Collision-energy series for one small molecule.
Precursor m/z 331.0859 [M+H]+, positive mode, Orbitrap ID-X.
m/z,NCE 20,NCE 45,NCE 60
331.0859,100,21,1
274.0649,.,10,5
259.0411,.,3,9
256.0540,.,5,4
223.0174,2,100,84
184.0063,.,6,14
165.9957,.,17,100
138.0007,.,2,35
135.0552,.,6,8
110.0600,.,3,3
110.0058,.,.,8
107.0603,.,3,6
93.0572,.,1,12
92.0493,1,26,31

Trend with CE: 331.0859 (C15H15N4O3S+) dominant early, 165.9957 (C7H4NO2S+) dominant late.
Q: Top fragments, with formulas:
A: 223.0174 C9H7N2O3S+; 165.9957 C7H4NO2S+; 93.0572 C6H7N+; 92.0493 C6H6N+
Q: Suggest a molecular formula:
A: C15H14N4O3S
Q: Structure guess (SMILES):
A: Cn1c(=O)c2cc(C(=O)NCc3cccnc3)sc2n(C)c1=O
